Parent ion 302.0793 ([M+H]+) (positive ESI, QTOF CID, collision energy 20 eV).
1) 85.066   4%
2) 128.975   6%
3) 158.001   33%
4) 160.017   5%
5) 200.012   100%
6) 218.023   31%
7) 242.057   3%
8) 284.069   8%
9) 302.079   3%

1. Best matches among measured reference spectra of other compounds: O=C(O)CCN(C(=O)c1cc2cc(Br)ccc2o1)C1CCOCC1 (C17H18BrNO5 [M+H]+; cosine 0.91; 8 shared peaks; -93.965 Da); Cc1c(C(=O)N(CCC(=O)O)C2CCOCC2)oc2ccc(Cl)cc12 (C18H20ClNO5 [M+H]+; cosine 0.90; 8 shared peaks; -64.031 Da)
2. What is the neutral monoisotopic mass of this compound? 301.0717
3. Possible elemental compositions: C13H16ClNO5 (+1.1 ppm), C17H13F2NS (-5.5 ppm), C13H17FNO2PS (+6.2 ppm); 50 CHNOPSFCl formulas within 10 ppm
4. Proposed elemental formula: C13H16ClNO5
5. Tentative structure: O=C(O)CCN(C(=O)c1ccc(Cl)o1)C1CCOCC1
6. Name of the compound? 3-[1-(5-chlorofuran-2-yl)-N-(oxan-4-yl)formamido]propanoic acid
